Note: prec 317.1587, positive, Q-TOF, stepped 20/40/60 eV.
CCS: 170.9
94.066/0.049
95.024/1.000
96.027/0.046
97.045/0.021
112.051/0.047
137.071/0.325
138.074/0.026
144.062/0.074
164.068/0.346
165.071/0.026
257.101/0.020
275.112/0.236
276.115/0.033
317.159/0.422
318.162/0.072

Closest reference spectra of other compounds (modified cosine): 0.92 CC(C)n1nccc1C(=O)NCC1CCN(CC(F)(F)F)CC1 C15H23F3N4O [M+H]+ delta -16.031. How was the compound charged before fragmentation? [M+H]+. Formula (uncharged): C14H19F3N4O. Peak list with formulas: 275.112 C11H14F3N4O+; 164.068 C7H9F3N+; 144.062 C7H8F2N+; 137.071 C7H9N2O+; 95.024 C4H3N2O+. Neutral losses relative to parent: C3H6 (propene) to 275.112. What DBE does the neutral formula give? 6. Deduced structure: CC(C)n1nccc1C(=O)NCC12CNCC1(C(F)(F)F)C2.
